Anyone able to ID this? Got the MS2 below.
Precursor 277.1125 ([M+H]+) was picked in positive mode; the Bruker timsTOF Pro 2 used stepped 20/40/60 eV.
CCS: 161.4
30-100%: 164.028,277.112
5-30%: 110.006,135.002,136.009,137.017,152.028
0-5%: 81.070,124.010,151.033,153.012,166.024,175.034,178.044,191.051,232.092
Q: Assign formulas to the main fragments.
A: 164.028 C7H6N3S+, 152.028 C6H6N3S+, 137.017 C6H5N2S+, 136.009 C6H4N2S+, 135.002 C6H3N2S+
Q: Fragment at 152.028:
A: C6H6N3S+
Q: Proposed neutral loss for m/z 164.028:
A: C6H11NO
Q: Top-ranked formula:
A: C13H16N4OS
Q: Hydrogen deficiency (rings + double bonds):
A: 8
Q: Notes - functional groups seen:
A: amide, aniline nitrogen, piperidine, thiophene, pyrimidine
Q: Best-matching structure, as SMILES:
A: CC1CCC(C(N)=O)CN1c1ncnc2ccsc12
